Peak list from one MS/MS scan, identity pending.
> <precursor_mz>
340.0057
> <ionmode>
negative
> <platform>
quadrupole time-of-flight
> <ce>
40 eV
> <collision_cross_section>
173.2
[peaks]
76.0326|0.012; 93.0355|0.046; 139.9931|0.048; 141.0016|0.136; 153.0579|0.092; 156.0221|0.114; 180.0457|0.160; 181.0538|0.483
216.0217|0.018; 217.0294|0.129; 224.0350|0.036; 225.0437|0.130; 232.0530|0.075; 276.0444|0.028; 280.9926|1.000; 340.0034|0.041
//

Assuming [M-H]-, what neutral mass results? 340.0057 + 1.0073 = 341.0130 Da.
109 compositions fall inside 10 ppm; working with C14H12ClNO5S (+1.5 ppm; RDBE 9).
Subformula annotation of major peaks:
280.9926 C12H8ClNO3S-, loss of C2H3O2
156.0221 C7H7ClNO-, loss of C7H4O4S
141.0016 C6H5O2S-, loss of C8H6ClNO3
93.0355 C6H5O-, loss of C8H6ClNO4S
Fragment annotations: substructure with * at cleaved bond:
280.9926 *Oc1ccc(Cl)c(NS(=O)(=O)c2ccc(*)cc2)c1
156.0221 *Nc1cc(OC)ccc1Cl
141.0016 *c1ccc(S(*)(=O)=O)cc1
Best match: COc1ccc(Cl)c(NS(=O)(=O)c2ccc(C(=O)O)cc2)c1 [C14H12ClNO5S]
